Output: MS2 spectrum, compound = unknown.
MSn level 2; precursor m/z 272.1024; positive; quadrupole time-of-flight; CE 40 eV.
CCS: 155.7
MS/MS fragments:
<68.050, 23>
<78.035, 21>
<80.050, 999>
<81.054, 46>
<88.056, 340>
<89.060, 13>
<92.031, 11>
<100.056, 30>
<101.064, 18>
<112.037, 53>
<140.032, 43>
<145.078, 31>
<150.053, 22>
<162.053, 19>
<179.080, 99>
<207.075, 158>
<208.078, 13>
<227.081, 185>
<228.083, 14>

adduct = [M+H]+
neutral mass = 271.0944
precursor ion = C9H14F4N3O2+
fragments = 227.081 C8H11F4N2O+; 179.080 C7H10F3N2+; 145.078 C6H10FN2O+; 140.032 C4H5F3NO+; 112.037 C3H5F3N+; 100.056 C5H7FN+; 88.056 C4H7FN+
formula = C9H13F4N3O2
smiles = NC(=O)C1CC(F)CN1CC(=O)NCC(F)(F)F
